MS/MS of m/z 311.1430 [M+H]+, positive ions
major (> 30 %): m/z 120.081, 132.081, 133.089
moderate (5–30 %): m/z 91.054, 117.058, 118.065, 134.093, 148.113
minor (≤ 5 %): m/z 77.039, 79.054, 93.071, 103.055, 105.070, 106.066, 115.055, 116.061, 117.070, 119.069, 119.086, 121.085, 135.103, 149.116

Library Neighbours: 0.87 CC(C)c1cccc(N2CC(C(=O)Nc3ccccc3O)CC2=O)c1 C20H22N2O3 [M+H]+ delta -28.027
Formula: C15H22N2O3S
Fragments: 148.113 C10H14N+; 133.089 C9H11N+; 132.081 C9H10N+; 120.081 C8H10N+; 118.065 C8H8N+; 117.058 C8H7N+; 106.066 C7H8N+; 91.054 C7H7+
Smiles: CCc1cccc(C)c1NCC(=O)NC1CCS(=O)(=O)C1
Name: N-(1,1-dioxo-1lambda6-thiolan-3-yl)-2-[(2-ethyl-6-methylphenyl)amino]acetamide
Instrument: Bruker timsTOF Pro 2
Collision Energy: 60 eV
Ccs: 176.6
